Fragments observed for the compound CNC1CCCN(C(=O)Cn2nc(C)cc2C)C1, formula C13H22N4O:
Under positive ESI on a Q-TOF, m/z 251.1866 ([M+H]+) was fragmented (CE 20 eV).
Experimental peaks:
84.081 = 0.230; 109.077 = 0.219; 115.124 = 0.167; 137.072 = 0.337; 168.114 = 0.240; 220.146 = 0.267;
233.177 = 0.602; 251.188 = 1.000
